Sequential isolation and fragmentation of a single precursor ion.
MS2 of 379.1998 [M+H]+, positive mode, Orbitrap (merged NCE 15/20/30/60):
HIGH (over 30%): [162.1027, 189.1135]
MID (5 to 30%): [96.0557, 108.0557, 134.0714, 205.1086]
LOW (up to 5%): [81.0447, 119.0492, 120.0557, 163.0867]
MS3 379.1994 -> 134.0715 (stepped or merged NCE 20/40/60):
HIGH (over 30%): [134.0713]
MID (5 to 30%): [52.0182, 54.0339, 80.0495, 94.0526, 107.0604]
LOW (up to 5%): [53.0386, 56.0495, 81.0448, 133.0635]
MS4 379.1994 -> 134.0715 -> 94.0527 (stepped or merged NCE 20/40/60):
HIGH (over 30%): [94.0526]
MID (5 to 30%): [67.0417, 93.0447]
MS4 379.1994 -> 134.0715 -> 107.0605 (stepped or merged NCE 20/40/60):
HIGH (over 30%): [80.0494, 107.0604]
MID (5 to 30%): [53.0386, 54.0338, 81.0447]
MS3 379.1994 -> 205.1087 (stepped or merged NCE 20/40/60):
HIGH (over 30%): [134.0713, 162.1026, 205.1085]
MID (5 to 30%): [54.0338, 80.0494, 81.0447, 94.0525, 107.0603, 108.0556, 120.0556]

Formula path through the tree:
C19H23N8O+ -(C12H15N5O)-> C7H8N3+ -(C2H2N)-> C5H6N2+
C19H23N8O+ -(C12H15N5O)-> C7H8N3+ -(CHN)-> C6H7N2+
C19H23N8O+ -(C9H10N4)-> C10H13N4O+
FORMULA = C19H22N8O
SMILES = Cc1ccc(-c2nnn(CC(=O)NC3CCCN(c4cccnn4)C3)n2)cc1
NAME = 2-[5-(4-methylphenyl)-2H-1,2,3,4-tetrazol-2-yl]-N-[1-(pyridazin-3-yl)piperidin-3-yl]acetamide
